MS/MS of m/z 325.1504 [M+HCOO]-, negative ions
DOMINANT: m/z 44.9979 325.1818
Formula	C12H24O7
Smiles	CCC(O)CCCOC1OC(CO)C(O)C(O)C1O
Instrument	Orbitrap ID-X
Collision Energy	NCE 20%
